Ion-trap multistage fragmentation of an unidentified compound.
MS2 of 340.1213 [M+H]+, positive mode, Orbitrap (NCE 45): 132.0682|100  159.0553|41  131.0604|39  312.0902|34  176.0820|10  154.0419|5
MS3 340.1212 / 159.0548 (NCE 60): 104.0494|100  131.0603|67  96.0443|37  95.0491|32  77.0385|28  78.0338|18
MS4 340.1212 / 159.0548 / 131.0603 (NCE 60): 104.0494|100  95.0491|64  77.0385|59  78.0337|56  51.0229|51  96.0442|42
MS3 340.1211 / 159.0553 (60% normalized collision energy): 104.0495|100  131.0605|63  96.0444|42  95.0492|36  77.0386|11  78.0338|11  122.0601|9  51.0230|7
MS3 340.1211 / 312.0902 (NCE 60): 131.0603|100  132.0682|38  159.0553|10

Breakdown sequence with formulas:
C19H19ClN3O+, minus C10H12ClN gives C9H7N2O+, minus CO gives C8H7N2+
C19H19ClN3O+, minus C2H4 gives C17H15ClN3O+
Q: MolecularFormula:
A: C19H18ClN3O
Q: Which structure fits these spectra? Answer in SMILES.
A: c1cc(C2(NC(=O)Cc3c[nH]c4ncccc34)CCC2)ccc1Cl
